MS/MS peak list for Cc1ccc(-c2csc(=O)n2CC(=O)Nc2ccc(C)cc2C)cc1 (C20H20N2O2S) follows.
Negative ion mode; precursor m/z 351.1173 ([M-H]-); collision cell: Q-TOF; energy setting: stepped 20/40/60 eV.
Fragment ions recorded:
over 30% at m/z 204.049 351.118.
5 to 30% at m/z 144.082 147.028 170.061 174.038 176.054 190.033.
up to 5% at m/z 130.067 142.066 307.127.
CCS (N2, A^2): 191.0
